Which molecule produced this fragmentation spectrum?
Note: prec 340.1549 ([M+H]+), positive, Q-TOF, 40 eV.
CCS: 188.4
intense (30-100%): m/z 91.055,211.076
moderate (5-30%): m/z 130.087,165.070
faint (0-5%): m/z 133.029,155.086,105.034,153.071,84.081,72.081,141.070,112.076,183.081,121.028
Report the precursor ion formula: C20H22NO4+. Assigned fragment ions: 211.076 C14H11O2+; 165.070 C13H9+; 133.029 C8H5O2+; 130.087 C6H12NO2+; 91.055 C7H7+. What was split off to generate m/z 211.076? C6H11NO2. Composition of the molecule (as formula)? C20H21NO4. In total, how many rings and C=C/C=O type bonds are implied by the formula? 11. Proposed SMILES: O=C(OCC(=O)N1CCCC1)c1ccccc1OCc1ccccc1. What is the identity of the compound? 2-oxo-2-(pyrrolidin-1-yl)ethyl 2-(benzyloxy)benzoate.
